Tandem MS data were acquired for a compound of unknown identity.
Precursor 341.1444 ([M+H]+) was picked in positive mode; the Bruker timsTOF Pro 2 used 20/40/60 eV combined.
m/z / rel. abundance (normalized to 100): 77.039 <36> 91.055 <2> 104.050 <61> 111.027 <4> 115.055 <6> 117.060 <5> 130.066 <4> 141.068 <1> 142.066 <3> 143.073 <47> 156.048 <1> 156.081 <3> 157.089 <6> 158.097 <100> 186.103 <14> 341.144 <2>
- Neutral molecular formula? C18H20N4OS
- Proposed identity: N-[2-(1-phenyl-1H-1,2,3-triazol-4-yl)propan-2-yl]-2-(thiophen-2-yl)propanamide
- Canonical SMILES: CC(C(=O)NC(C)(C)c1cn(-c2ccccc2)nn1)c1cccs1
